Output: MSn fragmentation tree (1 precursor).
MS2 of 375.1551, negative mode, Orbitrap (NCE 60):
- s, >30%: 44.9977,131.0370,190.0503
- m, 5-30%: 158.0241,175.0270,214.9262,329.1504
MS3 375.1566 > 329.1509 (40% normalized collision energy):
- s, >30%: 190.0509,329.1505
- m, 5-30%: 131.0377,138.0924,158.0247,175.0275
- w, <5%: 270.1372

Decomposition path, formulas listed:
C19H23N2O6- -(CH2O2)-> C18H21N2O4-
{"adduct": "[M+HCOO]-", "formula": "C18H22N2O4", "smiles": "C(=O)(OC)c1cc2cc(NC(=O)CCC3CCNCC3)ccc2o1"}
